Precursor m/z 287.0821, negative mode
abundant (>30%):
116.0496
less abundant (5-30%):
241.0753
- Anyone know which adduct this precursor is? [M-H]-
- What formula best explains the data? C18H12N2O2
- Which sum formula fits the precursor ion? C18H11N2O2-
- Record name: 2-(1H-indol-3-yl)quinoline-4-carboxylic acid
- Output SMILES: O=C(O)c1cc(-c2c[nH]c3ccccc23)nc2ccccc12
- Instrument: Orbitrap ID-X
- Which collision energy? NCE 60
